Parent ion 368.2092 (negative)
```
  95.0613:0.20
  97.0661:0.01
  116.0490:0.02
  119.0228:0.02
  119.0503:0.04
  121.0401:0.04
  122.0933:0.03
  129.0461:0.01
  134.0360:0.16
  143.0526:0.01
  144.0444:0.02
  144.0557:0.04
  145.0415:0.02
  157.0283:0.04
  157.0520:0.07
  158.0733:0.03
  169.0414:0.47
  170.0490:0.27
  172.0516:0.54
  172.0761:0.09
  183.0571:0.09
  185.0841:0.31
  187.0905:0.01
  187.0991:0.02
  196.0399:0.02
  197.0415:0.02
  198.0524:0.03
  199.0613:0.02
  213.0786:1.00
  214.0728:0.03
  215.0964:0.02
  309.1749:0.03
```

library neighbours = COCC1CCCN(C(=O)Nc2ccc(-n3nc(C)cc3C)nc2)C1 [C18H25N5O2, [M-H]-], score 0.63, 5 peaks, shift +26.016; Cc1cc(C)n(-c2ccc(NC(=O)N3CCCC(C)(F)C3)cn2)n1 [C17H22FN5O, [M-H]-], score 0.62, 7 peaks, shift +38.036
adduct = [M-H]-
neutral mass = 369.2165
formula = C20H27N5O2
rdbe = 10
groups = urea; pyridine; piperidine; pyrazole
smiles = Cc1cc(C)n(-c2ccc(NC(=O)N3CCCC4(CCOCC4)C3)cn2)n1
instrument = Bruker timsTOF Pro 2
collision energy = 60 eV
ccs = 212.1
